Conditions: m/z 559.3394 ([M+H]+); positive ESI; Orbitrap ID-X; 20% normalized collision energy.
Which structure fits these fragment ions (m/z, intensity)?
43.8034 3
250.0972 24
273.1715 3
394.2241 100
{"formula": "C32H42N6O3", "groups": "alcohol, tertiary amine, aniline nitrogen, benzene ring, pyridine, morpholine, imidazole", "smiles": "Cc1ccc(CCCO)c(NCc2ccc3nc(NCCCN4CCOCC4)n(Cc4nc(C)ccc4O)c3c2)c1"}
